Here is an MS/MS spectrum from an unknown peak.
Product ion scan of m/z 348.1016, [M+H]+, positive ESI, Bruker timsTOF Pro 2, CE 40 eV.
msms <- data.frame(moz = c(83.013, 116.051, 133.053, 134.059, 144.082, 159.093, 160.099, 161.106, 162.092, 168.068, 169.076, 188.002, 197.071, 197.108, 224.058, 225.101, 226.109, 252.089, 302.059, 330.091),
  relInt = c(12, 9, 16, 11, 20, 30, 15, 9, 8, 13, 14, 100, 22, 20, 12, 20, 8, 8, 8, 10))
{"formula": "C16H17N3O4S", "smiles": "CCn1ccc2ccc(NC(=O)c3coc(S(=O)(=O)NC)c3)cc21"}
